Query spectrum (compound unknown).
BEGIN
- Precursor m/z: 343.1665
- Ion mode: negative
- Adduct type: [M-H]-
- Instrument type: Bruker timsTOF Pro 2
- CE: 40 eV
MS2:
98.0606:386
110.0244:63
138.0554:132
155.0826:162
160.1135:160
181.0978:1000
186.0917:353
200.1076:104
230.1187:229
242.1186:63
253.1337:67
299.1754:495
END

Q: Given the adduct [M-H]-, what is the neutral mass? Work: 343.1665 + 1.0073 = 344.1738 Da.
Only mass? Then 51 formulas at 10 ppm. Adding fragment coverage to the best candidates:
C19H24N2O4 +0.5 ppm, 100%
C12H24N8O2S -1.5 ppm, 100%
C13H25N6O3P +3.5 ppm, 100%
Result: C19H24N2O4 (+0.5 ppm, RDBE 9). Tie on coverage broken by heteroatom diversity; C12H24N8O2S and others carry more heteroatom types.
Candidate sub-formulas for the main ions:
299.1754 C18H23N2O2-, loss of carbon dioxide (CO2)
230.1187 C14H16NO2-, loss of C5H7NO2
200.1076 C13H14NO-, loss of C6H9NO3
186.0917 C12H12NO-, loss of C7H11NO3
181.0978 C9H13N2O2-, loss of C10H10O2
160.1135 C11H14N-, loss of C8H9NO4
155.0826 C7H11N2O2-, loss of C12H12O2
138.0554 C7H8NO2-, loss of C12H15NO2
98.0606 C5H8NO-, loss of C14H15NO3
Observed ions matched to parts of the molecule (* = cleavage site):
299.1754 *c1ccccc1C1CCN(C(=O)CN2CCCCC2=O)CC1
230.1187 *CC(=O)N1CCC(c2ccccc2C(*)=O)CC1
200.1076 *CC(=O)N1CCC(c2ccccc2*)CC1
160.1135 *c1ccccc1C1CCN(*)CC1
Formula C19H24N2O4 - structure O=C(O)c1ccccc1C1CCN(C(=O)CN2CCCCC2=O)CC1.
